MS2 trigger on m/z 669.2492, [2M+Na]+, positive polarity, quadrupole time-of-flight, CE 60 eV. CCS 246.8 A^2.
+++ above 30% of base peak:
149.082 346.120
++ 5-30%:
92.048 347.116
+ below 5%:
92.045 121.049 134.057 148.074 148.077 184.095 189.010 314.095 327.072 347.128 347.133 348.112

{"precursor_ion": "C30H42N6NaO6S2+", "formula": "C15H21N3O3S", "smiles": "CON(C)C(=O)c1cccnc1SC(C)C(=O)N1CCCC1", "name": "N-methoxy-N-methyl-2-{[1-oxo-1-(pyrrolidin-1-yl)propan-2-yl]sulfanyl}pyridine-3-carboxamide"}
